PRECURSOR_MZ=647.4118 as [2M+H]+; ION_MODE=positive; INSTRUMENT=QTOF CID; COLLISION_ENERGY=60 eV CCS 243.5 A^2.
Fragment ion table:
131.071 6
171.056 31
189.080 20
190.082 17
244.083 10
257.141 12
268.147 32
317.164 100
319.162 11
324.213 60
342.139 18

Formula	C17H26FN3O2
Name	{1-[5-cyclopropyl-1-(2-methylpropyl)-1H-pyrazole-4-carbonyl]-3-fluoropiperidin-3-yl}methanol
Smiles	CC(C)Cn1ncc(C(=O)N2CCCC(F)(CO)C2)c1C1CC1
